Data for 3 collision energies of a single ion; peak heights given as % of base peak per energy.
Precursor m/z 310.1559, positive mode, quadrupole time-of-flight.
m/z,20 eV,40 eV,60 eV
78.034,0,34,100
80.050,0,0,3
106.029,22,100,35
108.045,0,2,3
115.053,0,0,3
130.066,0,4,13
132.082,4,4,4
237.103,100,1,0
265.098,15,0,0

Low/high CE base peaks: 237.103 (C15H13N2O+) / 78.034 (C5H4N+).
Precursor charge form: [M+H]+. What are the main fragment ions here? 265.098 C16H13N2O2+; 237.103 C15H13N2O+; 130.066 C9H8N+; 106.029 C6H4NO+; 78.034 C5H4N+. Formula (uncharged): C18H19N3O2. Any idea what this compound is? (3R)-N-ethyl-2-(pyridine-3-carbonyl)-1,2,3,4-tetrahydroisoquinoline-3-carboxamide. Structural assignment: CCNC(=O)C1Cc2ccccc2CN1C(=O)c1cccnc1.
